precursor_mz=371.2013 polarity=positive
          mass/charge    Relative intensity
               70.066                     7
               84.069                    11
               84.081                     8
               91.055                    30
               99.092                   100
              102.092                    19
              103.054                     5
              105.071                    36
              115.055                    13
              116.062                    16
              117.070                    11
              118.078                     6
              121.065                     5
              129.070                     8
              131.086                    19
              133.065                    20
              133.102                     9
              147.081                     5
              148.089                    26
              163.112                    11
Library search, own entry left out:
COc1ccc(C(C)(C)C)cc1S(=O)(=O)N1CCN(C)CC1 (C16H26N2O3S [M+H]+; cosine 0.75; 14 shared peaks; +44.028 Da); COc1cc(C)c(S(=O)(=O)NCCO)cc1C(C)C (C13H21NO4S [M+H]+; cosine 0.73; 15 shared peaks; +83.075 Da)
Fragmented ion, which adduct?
[M+H]+
What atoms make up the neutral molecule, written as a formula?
C18H30N2O4S
Formula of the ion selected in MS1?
C18H31N2O4S+
Exercise: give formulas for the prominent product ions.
105.071 C8H9+; 99.092 C5H11N2+; 91.055 C7H7+
Number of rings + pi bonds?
5
Output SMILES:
COc1cc(C)c(S(=O)(=O)N2CCN(CCCO)CC2)cc1C(C)C
MS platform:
Bruker timsTOF Pro 2
Which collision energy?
60 eV
Collision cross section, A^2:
192.9
